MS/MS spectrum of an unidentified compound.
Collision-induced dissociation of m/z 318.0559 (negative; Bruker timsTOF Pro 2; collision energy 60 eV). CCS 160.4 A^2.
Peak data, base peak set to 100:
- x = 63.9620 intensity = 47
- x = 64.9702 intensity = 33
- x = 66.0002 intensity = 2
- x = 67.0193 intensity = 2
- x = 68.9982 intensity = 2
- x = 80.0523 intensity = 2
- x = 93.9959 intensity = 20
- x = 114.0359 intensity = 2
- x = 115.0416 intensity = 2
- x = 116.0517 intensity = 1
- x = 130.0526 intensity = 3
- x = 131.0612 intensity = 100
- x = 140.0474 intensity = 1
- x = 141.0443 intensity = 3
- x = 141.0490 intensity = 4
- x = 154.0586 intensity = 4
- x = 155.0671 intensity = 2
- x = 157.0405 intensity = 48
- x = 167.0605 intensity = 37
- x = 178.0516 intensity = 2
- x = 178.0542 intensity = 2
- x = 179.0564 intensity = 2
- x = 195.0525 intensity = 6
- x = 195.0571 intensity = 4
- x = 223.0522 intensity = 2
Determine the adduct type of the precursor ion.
[M-H]-
Which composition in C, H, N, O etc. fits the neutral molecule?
C14H13N3O4S
Which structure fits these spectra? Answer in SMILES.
c1(NC(=O)c2coc(S(=O)(=O)NC)c2)cccc2[nH]ccc12
Title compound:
N-(1H-indol-4-yl)-5-(methylsulfamoyl)furan-3-carboxamide
